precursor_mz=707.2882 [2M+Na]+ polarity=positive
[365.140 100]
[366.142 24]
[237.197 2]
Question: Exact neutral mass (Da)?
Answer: 342.1492
Question: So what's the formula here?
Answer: C18H19FN4O2
Question: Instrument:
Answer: Bruker timsTOF Pro 2
Question: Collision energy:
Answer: 20 eV
Question: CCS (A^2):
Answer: 271.2
